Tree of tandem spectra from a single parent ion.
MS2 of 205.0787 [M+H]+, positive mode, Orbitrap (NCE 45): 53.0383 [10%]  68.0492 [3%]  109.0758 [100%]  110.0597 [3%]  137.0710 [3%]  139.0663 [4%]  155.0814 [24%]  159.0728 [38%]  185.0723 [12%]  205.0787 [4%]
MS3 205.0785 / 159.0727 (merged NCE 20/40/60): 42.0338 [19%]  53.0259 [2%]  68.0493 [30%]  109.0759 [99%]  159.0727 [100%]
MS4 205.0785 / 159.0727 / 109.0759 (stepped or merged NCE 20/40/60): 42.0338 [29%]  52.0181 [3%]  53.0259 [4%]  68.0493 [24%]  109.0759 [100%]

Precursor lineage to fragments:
C8H11F2N2O2+, minus CH2O2 gives C7H9F2N2+, minus CF2 gives C6H9N2+
{"formula": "C8H10F2N2O2", "smiles": "Cc1nn(C(F)F)c(C)c1CC(=O)O"}
